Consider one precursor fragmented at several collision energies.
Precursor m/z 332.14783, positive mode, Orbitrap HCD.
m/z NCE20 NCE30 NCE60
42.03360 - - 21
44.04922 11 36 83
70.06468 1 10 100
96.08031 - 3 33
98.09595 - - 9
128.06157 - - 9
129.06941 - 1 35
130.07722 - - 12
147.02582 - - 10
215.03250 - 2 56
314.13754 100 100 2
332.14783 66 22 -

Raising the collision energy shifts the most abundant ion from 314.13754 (C19H21FNS+) to 70.06468 (C4H8N+).
Anyone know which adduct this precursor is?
[M+H]+
What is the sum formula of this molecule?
C19H22FNOS
Resolved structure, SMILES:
c1(C(O)C2CCN(C)CC2)ccccc1Sc1ccccc1F
